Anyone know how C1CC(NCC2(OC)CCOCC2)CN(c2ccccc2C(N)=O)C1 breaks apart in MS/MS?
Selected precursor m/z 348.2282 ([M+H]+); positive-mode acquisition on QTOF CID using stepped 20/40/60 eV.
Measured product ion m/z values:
# m/z,INTENSITY,ion
186.0918,100,C12H12NO+
348.2289,68,C19H30N3O3+
203.1183,41,C12H15N2O+
158.0606,30,C10H8NO+
316.2023,23,C18H26N3O2+
168.0813,18,C12H10N+
132.0449,14,C8H6NO+
299.1764,10,C18H23N2O2+
130.0656,10,C9H8N+
105.0340,5,C7H5O+
167.0733,5,C12H9N+
158.0970,4,C11H12N+
143.0736,3,C10H9N+
77.0392,3,C6H5+
Ion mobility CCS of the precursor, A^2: 182.0
